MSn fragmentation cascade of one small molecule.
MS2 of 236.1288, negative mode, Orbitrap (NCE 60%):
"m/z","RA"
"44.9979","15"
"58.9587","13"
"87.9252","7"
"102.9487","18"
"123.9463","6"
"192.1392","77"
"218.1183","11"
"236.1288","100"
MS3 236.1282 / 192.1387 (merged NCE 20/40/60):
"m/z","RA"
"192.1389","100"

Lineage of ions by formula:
C13H18NO3-, minus CO2 gives C12H18NO-
adduct: [M-H]-
formula: C13H19NO3
smiles: O=C(O)CNC(=O)C12CC3CC(CC(C3)C1)C2
